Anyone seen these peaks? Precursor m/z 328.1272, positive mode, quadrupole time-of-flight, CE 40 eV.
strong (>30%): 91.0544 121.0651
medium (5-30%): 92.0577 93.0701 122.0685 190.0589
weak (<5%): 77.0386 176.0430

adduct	[M+H]+
formula	C15H16F3N3O2
fragments	121.0651 C8H9O+, 93.0701 C7H9+, 91.0544 C7H7+
diagnostic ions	91.0544 = benzyl/tropylium; 77.0386 = phenyl
smiles	COc1ccccc1CN(CCO)c1nccc(C(F)(F)F)n1
